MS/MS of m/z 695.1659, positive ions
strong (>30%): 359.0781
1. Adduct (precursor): [2M+Na]+
2. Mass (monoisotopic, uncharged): 336.0877
3. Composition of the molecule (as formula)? C16H17ClN2O4
4. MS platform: Bruker timsTOF Pro 2
5. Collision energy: 20 eV
6. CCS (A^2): 244.4
